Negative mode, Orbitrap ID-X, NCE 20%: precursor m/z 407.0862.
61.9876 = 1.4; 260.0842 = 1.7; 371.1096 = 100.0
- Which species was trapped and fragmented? [M+Cl]-
- Assigned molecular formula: C17H17FN6OS
- Label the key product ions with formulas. 371.1096 C17H16FN6OS-
- Neutral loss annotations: ClH (hydrogen chloride) to 371.1096
- Anyone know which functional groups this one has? benzene ring; pyrazole; aryl fluoride
- Name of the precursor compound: 4-fluorophenyl [6-(3-isobutyl-1H-pyrazol-5-yl)[1,2,4]triazolo[3,4-b][1,3,4]thiadiazol-3-yl]methyl ether
- Annotated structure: c12nnc(COc3ccc(F)cc3)n1nc(-c1cc(CC(C)C)[nH]n1)s2
